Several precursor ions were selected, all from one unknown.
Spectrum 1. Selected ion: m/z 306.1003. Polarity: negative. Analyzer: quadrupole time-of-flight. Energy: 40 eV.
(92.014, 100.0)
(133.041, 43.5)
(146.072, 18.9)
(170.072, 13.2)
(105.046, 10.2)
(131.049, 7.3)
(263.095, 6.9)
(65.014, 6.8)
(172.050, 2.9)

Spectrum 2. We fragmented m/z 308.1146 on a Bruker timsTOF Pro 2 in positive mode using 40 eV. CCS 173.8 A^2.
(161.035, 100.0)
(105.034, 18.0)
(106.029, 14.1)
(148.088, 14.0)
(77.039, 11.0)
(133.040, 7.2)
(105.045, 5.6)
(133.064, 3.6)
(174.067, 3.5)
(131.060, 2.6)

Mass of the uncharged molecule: 307.1076 from 306.1003 as [M-H]-, 307.1073 from 308.1146 as [M+H]+.
{"formula": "C16H13N5O2", "fragments": "from the [M-H]- precursor, 146.072 C8H8N3-, 133.041 C7H5N2O-, 105.046 C6H5N2-, 65.014 C3HN2-", "smiles": "c1ccc(NC(=O)c2cc(-c3ccco3)[nH]n2)c2cnn(C)c12", "name": "5-(furan-2-yl)-N-(1-methyl-1H-indazol-4-yl)-1H-pyrazole-3-carboxamide"}
